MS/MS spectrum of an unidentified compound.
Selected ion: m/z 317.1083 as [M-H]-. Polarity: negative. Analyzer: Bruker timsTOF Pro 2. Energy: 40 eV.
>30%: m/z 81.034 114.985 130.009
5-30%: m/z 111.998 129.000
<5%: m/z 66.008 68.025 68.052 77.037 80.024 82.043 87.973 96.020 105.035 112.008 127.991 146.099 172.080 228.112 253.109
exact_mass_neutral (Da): 318.1150. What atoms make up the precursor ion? C15H17N4O2S-. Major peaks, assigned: 130.009 C3H4N3OS-, 127.991 C3H2N3OS-, 111.998 C3H2N3S-, 81.034 C5H5O-, 66.008 C2N3-. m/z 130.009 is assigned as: C3H4N3OS-. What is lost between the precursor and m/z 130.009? C12H13NO. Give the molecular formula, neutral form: C15H18N4O2S. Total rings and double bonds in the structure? 9. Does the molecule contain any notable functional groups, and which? amide, benzene ring. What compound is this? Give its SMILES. CS(=O)c1nncn1CC(=O)NC(c1ccccc1)C1CC1.
